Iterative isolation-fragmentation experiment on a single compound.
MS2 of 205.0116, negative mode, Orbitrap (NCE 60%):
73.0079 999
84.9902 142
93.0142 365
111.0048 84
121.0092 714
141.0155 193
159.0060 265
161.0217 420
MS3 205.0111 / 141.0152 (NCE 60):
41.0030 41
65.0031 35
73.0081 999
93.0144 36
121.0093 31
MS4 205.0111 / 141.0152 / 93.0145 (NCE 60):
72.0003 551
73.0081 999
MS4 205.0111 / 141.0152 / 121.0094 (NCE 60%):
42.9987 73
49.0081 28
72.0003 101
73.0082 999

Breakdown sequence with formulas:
C8H4F3O3-, minus CHFO2 gives C7H3F2O-, minus CHFO gives C6H2F-
C8H4F3O3-, minus CHFO2 gives C7H3F2O-, minus FH gives C7H2FO-
{"adduct": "[M-H]-", "formula": "C8H5F3O3", "smiles": "O=C(O)c1cc(O)cc(C(F)(F)F)c1"}
